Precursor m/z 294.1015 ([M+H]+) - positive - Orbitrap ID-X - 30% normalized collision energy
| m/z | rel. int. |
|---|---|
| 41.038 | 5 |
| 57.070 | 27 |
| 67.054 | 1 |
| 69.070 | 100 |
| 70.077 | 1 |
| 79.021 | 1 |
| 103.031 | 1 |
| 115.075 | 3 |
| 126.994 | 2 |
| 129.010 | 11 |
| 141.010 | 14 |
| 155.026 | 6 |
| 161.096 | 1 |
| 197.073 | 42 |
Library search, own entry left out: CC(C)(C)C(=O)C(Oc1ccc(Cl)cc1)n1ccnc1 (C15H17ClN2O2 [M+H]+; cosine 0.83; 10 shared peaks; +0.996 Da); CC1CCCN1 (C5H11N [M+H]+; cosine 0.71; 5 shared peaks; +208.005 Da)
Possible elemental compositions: C7H18F2N3O5P (-3.4 ppm), C14H16ClN3O2 (+3.8 ppm), C8H18ClF2N3O4 (-4.0 ppm), C13H16N3O3P (+4.4 ppm); 19 CHNOPSFCl formulas within 5 ppm
Which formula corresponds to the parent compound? C14H16ClN3O2
Ion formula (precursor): C14H17ClN3O2+
Predicted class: Phenol ethers
Best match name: triadimefon
Output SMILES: CC(C)(C)C(=O)C(Oc1ccc(Cl)cc1)n1cncn1
